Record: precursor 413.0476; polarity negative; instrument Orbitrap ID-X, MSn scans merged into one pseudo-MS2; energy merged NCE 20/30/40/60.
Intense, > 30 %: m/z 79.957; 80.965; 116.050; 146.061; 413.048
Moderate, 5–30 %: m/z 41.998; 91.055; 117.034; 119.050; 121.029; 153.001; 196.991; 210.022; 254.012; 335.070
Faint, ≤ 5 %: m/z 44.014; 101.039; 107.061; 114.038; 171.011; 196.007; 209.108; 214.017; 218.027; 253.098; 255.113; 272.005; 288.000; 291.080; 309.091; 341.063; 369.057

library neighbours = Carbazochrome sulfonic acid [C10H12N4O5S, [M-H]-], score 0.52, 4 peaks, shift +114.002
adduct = [M-H]-
neutral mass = 414.0555
candidate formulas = C9H19Cl2F2N6O4P (-0.4 ppm), C10H17ClFN8O3PS (-1.4 ppm), C16H18N2O7S2 (-1.6 ppm); 140 CHNOPSFCl formulas within 5 ppm
formula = C16H18N2O7S2
precursor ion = C16H17N2O7S2-
diagnostic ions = 79.957 = SO3 radical anion; 41.998 = cyanate
class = Organic acids and derivatives > Carboxylic acids and derivatives > Amino acids, peptides, and analogues
name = Sulbenicillin
smiles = CC1(C)SC2C(NC(=O)C(c3ccccc3)S(=O)(=O)O)C(=O)N2C1C(=O)O
